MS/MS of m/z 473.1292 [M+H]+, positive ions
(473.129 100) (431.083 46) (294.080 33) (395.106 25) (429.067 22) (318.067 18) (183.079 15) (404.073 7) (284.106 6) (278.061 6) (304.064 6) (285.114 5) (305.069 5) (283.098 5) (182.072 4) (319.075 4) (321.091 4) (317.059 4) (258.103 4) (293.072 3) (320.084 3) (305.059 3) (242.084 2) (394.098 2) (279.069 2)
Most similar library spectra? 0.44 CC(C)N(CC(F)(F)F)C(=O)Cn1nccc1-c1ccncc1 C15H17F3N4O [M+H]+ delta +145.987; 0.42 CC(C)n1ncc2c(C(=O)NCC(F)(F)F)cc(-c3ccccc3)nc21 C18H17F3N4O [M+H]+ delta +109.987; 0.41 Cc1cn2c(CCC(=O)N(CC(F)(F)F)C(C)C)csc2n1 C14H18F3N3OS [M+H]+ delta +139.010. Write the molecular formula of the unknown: C27H22Cl2N4. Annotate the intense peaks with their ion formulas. 431.083 C24H17Cl2N4+; 429.067 C24H15Cl2N4+; 395.106 C24H16ClN4+; 318.067 C18H11ClN4+; 284.106 C18H12N4+. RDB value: 18. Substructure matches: aniline nitrogen; benzene ring; aryl chloride. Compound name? clofazimine. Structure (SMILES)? CC(C)N=c1cc2n(-c3ccc(Cl)cc3)c3ccccc3nc-2cc1Nc1ccc(Cl)cc1. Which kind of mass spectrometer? Orbitrap ID-X, MSn scans merged into one pseudo-MS2. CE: NCE 20/40/60 merged.
